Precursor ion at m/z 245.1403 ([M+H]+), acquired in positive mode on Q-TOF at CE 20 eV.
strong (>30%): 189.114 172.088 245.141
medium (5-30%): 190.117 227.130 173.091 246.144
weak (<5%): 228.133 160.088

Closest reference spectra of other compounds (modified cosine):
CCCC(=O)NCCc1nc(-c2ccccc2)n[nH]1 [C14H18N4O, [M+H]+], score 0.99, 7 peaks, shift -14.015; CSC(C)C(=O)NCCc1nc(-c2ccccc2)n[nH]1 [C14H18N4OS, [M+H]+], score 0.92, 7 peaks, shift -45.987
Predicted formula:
C13H16N4O
Assign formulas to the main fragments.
227.130 C13H15N4+, 189.114 C10H13N4+, 172.088 C10H10N3+
Can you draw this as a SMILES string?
CCC(=O)NCCc1nc(-c2ccccc2)n[nH]1
